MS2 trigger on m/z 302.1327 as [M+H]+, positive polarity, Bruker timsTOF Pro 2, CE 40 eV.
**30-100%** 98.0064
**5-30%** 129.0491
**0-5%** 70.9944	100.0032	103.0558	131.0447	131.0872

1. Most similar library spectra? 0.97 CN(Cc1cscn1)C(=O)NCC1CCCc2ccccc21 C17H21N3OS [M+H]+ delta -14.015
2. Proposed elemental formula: C16H19N3OS
3. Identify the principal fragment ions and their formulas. 129.0491 C5H9N2S+; 98.0064 C4H4NS+
4. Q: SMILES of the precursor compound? c1ccccc1C1(CNC(=O)N(C)Cc2cscn2)CC1
